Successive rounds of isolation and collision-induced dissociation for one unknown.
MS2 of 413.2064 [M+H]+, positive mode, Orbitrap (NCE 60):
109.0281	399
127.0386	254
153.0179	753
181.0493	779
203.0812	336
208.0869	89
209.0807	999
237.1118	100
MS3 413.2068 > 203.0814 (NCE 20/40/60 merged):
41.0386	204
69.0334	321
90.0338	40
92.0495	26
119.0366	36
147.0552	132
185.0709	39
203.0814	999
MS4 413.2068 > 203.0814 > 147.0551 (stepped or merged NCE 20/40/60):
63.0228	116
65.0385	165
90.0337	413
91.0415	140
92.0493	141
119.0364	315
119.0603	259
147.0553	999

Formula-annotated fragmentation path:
C23H29N2O5+ -(C12H18O3)-> C11H11N2O2+ -(C3H4O)-> C8H7N2O+
What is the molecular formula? C23H28N2O5. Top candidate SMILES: CCOc1cc(C(=O)Nc2cccc(N3CCCC3=O)c2)cc(OCC)c1OCC.
